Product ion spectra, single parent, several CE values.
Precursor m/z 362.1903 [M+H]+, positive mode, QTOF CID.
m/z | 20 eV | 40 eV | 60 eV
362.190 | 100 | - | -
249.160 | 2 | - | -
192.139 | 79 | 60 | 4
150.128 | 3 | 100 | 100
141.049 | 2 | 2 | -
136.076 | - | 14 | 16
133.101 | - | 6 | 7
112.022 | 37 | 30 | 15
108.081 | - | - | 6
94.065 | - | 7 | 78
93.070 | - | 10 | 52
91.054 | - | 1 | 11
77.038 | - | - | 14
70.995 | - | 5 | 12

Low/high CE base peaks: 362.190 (C19H28N3O2S+) / 150.128 (C10H16N+).
{"fragments": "192.139 C12H18NO+, 150.128 C10H16N+, 136.076 C8H10NO+, 112.022 C5H6NS+", "formula": "C19H27N3O2S", "smiles": "CC(=O)NC12CC3CC(C1)CC(C(=O)N(C)Cc1csc(C)n1)(C3)C2"}
